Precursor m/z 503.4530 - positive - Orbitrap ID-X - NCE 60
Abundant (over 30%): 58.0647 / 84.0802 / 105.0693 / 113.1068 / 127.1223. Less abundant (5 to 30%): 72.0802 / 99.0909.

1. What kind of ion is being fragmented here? [M+H]+
2. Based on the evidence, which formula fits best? C28H54N8
3. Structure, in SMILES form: N1CCCN(Cc2ccc(CN3CCCNCCNCCCNCC3)cc2)CCNCCCNCC1
4. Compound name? Plerixafor
